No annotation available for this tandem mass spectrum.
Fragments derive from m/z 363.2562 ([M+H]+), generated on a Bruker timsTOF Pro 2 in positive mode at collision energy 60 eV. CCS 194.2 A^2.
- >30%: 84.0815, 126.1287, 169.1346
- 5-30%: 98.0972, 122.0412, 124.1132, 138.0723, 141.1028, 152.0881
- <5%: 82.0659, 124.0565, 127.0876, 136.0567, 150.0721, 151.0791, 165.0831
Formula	C20H31FN4O
Groups	tertiary amine, aniline nitrogen, urea, benzene ring, piperidine, piperazine, aryl fluoride
Name	4-(2-fluorophenyl)-2-methyl-N-(1-propylpiperidin-4-yl)piperazine-1-carboxamide
Smiles	CCCN1CCC(NC(=O)N2CCN(c3ccccc3F)CC2C)CC1
